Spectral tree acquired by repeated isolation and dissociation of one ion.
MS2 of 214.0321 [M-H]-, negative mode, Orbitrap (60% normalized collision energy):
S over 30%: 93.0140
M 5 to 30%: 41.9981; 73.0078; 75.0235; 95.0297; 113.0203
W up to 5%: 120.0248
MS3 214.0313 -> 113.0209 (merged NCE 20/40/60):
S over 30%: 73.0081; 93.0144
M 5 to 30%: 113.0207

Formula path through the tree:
C9H6F2NO3- -(C3H3NO3)-> C6H3F2-
{"formula": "C9H7F2NO3", "name": "2-[(2,4-difluorophenyl)formamido]acetic acid", "smiles": "N(CC(=O)O)C(=O)c1ccc(F)cc1F"}
